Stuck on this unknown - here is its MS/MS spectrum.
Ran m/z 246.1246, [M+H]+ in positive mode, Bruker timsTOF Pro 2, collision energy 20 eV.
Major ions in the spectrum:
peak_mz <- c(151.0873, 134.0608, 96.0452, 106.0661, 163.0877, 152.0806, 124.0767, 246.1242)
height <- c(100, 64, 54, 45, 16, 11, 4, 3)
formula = C13H15N3O2
groups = amide; pyridine
name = 4-ethyl-N-[(5-methyl-1,2-oxazol-4-yl)methyl]pyridine-2-carboxamide
smiles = c1(C(=O)NCc2cnoc2C)cc(CC)ccn1
